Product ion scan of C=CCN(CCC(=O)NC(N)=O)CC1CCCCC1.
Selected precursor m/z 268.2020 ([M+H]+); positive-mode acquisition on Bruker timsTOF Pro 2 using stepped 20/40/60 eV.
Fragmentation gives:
major:
84.0809	166.1594	251.1760
moderate:
97.1013	154.1592	225.1966	268.2024
minor:
70.0653	72.0444	95.0857	115.0501	209.1286
Collision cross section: 166.5
